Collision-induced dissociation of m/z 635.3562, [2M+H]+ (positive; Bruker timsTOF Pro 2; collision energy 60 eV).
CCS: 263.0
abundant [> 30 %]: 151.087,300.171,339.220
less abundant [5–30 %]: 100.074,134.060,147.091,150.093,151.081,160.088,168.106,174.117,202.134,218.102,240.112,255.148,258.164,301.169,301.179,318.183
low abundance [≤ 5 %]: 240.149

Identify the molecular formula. C17H23N3O3
Top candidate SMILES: CCc1cccc(C(=O)NC2CCC(=O)NC2C2CCCO2)n1
